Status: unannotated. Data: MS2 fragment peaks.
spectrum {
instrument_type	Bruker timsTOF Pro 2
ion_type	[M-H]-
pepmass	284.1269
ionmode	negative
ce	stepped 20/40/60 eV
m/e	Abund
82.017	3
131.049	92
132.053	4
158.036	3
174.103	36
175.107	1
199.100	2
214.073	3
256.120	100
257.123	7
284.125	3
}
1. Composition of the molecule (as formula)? C13H15N7O
2. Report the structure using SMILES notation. CC(C)n1cc2cc(NC(=O)Cn3cnnn3)ccc2n1
